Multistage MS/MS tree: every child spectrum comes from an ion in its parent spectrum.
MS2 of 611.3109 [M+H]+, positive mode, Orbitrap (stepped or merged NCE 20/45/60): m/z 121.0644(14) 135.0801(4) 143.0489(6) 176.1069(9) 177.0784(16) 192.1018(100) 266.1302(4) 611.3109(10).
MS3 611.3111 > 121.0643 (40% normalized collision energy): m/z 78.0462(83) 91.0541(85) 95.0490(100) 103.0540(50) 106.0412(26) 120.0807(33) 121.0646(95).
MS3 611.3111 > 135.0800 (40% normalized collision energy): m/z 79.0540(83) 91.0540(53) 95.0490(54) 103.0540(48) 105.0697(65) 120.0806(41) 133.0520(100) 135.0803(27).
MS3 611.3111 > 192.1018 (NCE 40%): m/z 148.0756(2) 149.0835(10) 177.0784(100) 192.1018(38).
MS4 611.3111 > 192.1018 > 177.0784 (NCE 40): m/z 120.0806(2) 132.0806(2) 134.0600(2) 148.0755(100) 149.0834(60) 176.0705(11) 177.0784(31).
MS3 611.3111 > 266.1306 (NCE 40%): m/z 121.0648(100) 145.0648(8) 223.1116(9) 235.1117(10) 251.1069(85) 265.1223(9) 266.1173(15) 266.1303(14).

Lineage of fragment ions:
C37H43N2O6+ -(C29H34N2O5)-> C8H9O+
C37H43N2O6+ -(C28H32N2O5)-> C9H11O+
C37H43N2O6+ -(C26H29NO4)-> C11H14NO2+ -(CH3)-> C10H11NO2+
C37H43N2O6+ -(C19H25N2O4)-> C18H18O2+
{"formula": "C37H42N2O6", "smiles": "COc1ccc(CC2c3cc(Oc4cc(CC5c6cc(O)c(OC)cc6CCN5C)ccc4O)c(OC)cc3CCN2C)cc1", "name": "Isoliensinine", "reported_from": "Nelumbo nucifera"}
